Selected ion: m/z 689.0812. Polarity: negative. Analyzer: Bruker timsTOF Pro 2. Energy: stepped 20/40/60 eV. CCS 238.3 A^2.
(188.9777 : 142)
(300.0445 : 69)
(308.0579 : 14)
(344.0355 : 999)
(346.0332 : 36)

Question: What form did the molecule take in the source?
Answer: [2M-H]-
Question: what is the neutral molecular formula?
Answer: C14H16ClNO5S
Question: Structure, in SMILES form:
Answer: CS(=O)(=O)c1ccc(Cl)c(C(=O)N2CCCC(C(=O)O)C2)c1
